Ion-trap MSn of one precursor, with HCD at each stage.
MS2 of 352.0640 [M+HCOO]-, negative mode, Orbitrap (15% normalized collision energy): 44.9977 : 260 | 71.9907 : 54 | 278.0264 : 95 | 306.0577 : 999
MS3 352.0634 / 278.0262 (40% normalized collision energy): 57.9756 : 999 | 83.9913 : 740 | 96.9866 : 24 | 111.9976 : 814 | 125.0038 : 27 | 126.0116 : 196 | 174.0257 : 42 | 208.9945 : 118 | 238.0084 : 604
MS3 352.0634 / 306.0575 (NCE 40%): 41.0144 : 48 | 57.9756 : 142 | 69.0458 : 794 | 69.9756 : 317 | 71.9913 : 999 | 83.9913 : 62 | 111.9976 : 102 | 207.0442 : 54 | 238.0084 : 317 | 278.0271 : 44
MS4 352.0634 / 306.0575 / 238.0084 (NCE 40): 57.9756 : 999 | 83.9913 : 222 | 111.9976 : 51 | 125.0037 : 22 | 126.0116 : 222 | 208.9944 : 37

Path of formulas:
C14H15ClN5O2S-, minus C3H6O2 gives C11H9ClN5S-
C14H15ClN5O2S-, minus CH2O2 gives C13H13ClN5S-, minus C4H6N gives C9H7ClN4S-
formula: C13H14ClN5S
smiles: CCn1c(CNc2ccc(Cl)cc2)nnc1SCC#N
